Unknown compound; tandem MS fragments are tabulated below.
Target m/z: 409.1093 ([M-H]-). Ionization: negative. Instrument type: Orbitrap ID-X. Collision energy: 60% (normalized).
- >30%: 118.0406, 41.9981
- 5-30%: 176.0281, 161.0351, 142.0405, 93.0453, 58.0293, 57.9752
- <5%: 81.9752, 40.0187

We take [M-H]-, so the intact neutral weighs 409.1093 + 1.0073 = 410.1166 Da.
We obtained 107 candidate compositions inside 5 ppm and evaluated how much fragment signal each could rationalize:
C11H20ClFN10O2S +0.4 ppm, 100%
C12H24ClN8O2PS -0.8 ppm, 100%
C14H21F3N6OS2 -1.1 ppm, 100%
C19H18N6O3S +1.1 ppm, 100%
C16H19FN6O4S -1.6 ppm, 100%
Coverage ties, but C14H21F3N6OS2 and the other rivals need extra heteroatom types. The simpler C19H18N6O3S is right (+1.1 ppm; RDBE 14).
Consistent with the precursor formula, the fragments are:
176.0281 C8H6N3S-, loss of C11H11N3O3
161.0351 C8H5N2O2-, loss of C11H12N4OS
93.0453 C5H5N2-, loss of C14H12N4O3S
81.9752 C3NS-, loss of C16H17N5O3
58.0293 C2H4NO-, loss of C17H13N5O2S
41.9981 CNO-, loss of C18H17N5O2S; cyanate
40.0187 C2H2N-, loss of C17H15N5O3S
Fragment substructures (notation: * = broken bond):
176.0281 *c1csc(Nc2ccccn2)n1
161.0351 *NC(=O)c1ccc(NC(*)=O)cc1
93.0453 *Nc1ccccn1
81.9752 *c1csc(*)n1
What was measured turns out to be NC(=O)CCNC(=O)c1ccc(NC(=O)c2csc(Nc3ccccn3)n2)cc1, i.e. C19H18N6O3S.
